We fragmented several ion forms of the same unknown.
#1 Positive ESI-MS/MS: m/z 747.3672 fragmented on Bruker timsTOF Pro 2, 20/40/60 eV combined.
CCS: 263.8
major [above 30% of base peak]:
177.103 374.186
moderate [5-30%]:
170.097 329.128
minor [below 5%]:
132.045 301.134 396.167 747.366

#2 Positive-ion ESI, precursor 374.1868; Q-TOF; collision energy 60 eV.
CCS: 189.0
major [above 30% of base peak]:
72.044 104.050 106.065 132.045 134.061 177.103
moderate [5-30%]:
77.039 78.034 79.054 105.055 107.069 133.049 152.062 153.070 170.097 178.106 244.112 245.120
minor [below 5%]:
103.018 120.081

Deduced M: 373.1800 from 747.3672 as [2M+H]+, 373.1795 from 374.1868 as [M+H]+.
Q: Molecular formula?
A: C23H23N3O2
Q: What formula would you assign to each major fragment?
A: from the [M+H]+ precursor, 177.103 C10H13N2O+, 134.061 C8H8NO+, 132.045 C8H6NO+, 106.065 C7H8N+, 104.050 C7H6N+
Q: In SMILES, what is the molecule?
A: CN(C)C(=O)c1cccc(NCC(=O)Nc2ccccc2-c2ccccc2)c1
Q: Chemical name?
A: 3-{[({[1,1'-biphenyl]-2-yl}carbamoyl)methyl]amino}-N,N-dimethylbenzamide
